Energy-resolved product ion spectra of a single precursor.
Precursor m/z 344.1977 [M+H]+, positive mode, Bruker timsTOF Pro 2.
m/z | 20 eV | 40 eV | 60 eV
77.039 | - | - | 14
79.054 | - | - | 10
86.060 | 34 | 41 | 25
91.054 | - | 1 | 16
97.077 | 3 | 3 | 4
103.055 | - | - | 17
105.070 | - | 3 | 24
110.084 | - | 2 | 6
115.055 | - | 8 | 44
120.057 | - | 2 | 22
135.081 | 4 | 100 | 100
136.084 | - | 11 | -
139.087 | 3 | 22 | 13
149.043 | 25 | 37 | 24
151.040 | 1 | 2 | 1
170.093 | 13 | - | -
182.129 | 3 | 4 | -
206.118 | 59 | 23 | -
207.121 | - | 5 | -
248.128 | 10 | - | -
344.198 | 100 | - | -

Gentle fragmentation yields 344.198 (C19H26N3O3+) as the main ion, while stronger fragmentation makes 135.081 (C9H11O+) the main ion.
Formula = C19H25N3O3
Smiles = COc1cc(CC(=O)N2CCOCC2c2c(C)n[nH]c2C)ccc1C
